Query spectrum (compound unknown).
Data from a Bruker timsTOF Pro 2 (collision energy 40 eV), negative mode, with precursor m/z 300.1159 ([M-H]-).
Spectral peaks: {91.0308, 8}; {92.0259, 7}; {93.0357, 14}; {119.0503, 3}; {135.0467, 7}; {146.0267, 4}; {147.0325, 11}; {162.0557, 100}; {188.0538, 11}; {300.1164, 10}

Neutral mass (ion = [M-H]-): 300.1159 + 1.0073 = 301.1232 Da.
33 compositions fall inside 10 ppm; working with C16H16FN3O2 (+1.7 ppm; RDBE 10).
Proposed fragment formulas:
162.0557 C9H8NO2-, loss of C7H7FN2
147.0325 C8H5NO2-, loss of C8H10FN2
146.0267 C8H4NO2-, loss of C8H11FN2
135.0467 C8H7O2-, loss of C8H8FN3
Which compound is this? 3-[4-(6-fluoropyridin-2-yl)piperazine-1-carbonyl]phenol, C16H16FN3O2, SMILES O=C(c1cccc(O)c1)N1CCN(c2cccc(F)n2)CC1.
